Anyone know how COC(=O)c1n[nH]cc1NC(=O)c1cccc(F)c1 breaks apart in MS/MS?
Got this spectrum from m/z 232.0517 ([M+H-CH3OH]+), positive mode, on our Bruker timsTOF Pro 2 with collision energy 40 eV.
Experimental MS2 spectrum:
74.016 <5>
75.024 <9>
80.014 <3>
81.009 <3>
95.030 <100>
107.030 <2>
122.041 <13>
123.025 <96>
134.041 <13>
136.015 <58>
151.020 <2>
Ion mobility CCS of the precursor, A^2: 149.2
